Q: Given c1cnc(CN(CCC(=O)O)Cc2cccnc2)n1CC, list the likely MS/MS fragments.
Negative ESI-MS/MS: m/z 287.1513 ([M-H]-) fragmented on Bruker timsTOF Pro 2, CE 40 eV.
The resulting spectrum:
SHORT: 80.038 [C4H4N2-] 92.051 [C6H6N-] 94.041 95.061 [C5H7N2-] 119.062 [C7H7N2-]
MEDIUM: 67.031 [C3H3N2-] 78.034 [C5H4N-] 81.046 [C4H5N2-] 107.061 [C6H7N2-] 117.045 [C7H5N2-] 185.084 [C10H9N4-]
TALL: 187.099 [C10H11N4-]
Ion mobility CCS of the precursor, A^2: 167.4
